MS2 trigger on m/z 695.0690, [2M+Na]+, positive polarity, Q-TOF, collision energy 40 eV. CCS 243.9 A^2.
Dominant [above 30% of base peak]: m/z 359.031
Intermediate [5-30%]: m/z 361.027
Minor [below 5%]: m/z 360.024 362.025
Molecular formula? C15H13FN2O2S2. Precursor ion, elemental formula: C30H26F2N4NaO4S4+.
